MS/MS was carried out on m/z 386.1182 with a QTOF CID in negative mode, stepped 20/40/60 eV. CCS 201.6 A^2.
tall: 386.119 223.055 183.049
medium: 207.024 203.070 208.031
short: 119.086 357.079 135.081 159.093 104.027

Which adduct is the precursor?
[M-H]-
Which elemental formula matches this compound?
C19H21N3O4S
Substructures:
sulfonamide, benzene ring
What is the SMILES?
CCOc1ccc(-c2nnc(NS(=O)(=O)c3cccc(C(C)C)c3)o2)cc1
